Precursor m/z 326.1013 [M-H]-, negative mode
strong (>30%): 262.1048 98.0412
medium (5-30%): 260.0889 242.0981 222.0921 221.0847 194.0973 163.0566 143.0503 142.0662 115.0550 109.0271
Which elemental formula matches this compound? C16H16F3NO3
Annotate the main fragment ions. 262.1048 C15H14F2NO-; 222.0921 C15H12NO-; 143.0503 C10H7O-; 115.0550 C9H7-; 109.0271 C4H4F3-
Proposed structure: O=C(c1ccc2c(c1)CCC2)N1CCC(C(=O)O)(C(F)(F)F)C1
Annotated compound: 1-(2,3-dihydro-1H-indene-5-carbonyl)-3-(trifluoromethyl)pyrrolidine-3-carboxylic acid
Instrument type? Bruker timsTOF Pro 2
Collision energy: 40 eV
CCS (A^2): 177.0
